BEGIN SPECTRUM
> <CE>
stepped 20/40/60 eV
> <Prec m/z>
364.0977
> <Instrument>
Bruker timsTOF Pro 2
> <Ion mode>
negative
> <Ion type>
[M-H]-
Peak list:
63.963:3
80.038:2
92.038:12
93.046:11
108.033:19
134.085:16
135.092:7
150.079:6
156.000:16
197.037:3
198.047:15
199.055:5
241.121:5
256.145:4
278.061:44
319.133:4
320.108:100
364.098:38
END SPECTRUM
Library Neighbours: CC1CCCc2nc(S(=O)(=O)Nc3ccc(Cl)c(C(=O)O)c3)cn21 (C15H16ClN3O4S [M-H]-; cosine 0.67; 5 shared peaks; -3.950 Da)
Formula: C16H19N3O5S
Precursor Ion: C16H18N3O5S-
Fragments: 320.108 C15H18N3O3S-, 278.061 C12H12N3O3S-, 198.047 C8H10N2O2S-, 156.000 C5H4N2O2S-, 134.085 C8H10N2-
Smiles: COc1ccc(NS(=O)(=O)c2cn3c(n2)CCCC3C)cc1C(=O)O
